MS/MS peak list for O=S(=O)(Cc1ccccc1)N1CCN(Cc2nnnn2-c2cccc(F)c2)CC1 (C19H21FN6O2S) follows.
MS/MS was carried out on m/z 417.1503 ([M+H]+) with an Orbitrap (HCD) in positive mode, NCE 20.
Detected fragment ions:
70.065 2
91.054 17
99.092 3
189.139 16
253.100 100
